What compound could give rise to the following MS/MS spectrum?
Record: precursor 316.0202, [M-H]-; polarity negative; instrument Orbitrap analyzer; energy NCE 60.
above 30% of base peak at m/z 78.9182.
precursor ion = C13H11BrN5-
formula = C13H12BrN5
smiles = n1cnc(NCc2cccc(Br)c2)c2cnn(C)c12
